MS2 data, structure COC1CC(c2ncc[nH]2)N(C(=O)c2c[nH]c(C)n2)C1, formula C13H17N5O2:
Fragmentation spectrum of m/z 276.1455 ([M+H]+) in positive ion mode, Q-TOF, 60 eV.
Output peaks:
68.050 143
69.045 145
78.034 245
81.045 359
95.060 64
100.075 21
107.061 49
109.040 999
119.061 488
Ion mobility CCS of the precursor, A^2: 163.6
